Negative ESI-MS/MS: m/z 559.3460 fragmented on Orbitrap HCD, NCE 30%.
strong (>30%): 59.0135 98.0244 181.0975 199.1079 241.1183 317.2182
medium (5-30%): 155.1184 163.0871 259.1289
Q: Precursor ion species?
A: [M-H]-
Q: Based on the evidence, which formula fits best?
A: C25H48N6O8
Q: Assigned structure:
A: C(=O)(CCC(=O)NCCCCCN(O)C(=O)CCC(=O)NCCCCCN(O)C(C)=O)N(O)CCCCCN
Q: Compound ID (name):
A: deferoxamine
Q: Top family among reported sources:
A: Streptomycetaceae
